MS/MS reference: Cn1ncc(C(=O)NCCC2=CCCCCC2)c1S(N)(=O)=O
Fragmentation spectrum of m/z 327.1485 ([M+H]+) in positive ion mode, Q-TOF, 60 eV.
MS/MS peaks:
# tall, 30-100%
81.071, 188.013
# medium, 5-30%
79.055, 94.040, 121.027, 122.035, 124.051, 125.035, 139.992, 170.003
# short, 0-5%
67.030, 67.056, 77.039, 81.022, 109.040, 123.019, 155.999
